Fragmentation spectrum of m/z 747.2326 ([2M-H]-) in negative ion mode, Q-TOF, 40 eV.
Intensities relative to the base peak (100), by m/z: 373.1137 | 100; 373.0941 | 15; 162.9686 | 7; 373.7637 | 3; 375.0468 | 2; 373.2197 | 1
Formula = C18H16F2N4O3
